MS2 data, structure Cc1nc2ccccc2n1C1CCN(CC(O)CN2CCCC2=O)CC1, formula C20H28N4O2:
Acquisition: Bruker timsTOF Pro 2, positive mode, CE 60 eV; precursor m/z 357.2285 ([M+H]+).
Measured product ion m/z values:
69.0343 3 = C4H5O+, 70.0657 15 = C4H8N+, 86.0605 8 = C4H8NO+, 96.0811 4 = C6H10N+, 98.0604 100 = C5H8NO+, 98.0972 3 = C6H12N+, 100.0758 2 = C5H10NO+, 124.0761 6 = C7H10NO+, 133.0765 3 = C8H9N2+, 142.0867 55 = C7H12NO2+
CCS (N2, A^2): 186.6
